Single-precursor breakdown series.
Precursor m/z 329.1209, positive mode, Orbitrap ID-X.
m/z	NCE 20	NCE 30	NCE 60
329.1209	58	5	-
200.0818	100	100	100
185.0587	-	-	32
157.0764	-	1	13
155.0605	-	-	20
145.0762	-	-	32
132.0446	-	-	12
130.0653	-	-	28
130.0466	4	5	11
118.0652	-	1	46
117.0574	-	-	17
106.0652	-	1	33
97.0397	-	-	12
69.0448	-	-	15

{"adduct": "[M+H]+", "fragments": "200.0818 C11H10N3O+, 185.0587 C10H7N3O+, 157.0764 C10H9N2+, 155.0605 C10H7N2+, 145.0762 C9H9N2+, 130.0466 C6H6F2N+", "formula": "C17H14F2N4O", "smiles": "Cn1ncc(NC(=O)Nc2ccc(F)cc2F)c1-c1ccccc1"}
